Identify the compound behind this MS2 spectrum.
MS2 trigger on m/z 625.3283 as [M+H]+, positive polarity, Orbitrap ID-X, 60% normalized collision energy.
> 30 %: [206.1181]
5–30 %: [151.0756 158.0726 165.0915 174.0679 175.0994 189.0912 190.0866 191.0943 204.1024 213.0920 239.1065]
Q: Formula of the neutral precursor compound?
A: C38H44N2O6
Q: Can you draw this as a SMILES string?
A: COc1cc2c(cc1OC)C(Cc1ccc(Oc3cc(CC4c5cc(OC)c(OC)cc5CCN4C)ccc3O)cc1)N(C)CC2
Q: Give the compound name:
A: Dauricine
Q: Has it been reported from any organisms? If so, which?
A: Menispermum dauricum, Menispermum canadense
